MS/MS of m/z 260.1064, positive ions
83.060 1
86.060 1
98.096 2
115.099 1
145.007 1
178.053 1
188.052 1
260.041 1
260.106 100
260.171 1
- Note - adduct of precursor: [M+H]+
- Formula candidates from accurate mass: C10H17N3O3S (+0.2 ppm), C9H19ClFNO4 (+1.8 ppm), C18H13NO (-2.3 ppm), C7H18FN3O4S (-4.2 ppm); 12 CHNOPSFCl formulas within 5 ppm
- Which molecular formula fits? C10H17N3O3S
- What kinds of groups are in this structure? sulfonamide; imidazole
- 2D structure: CC1CN(S(=O)(=O)c2cn(C)cn2)CCCO1
- Instrument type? Orbitrap ID-X
- CE: 20% (normalized)
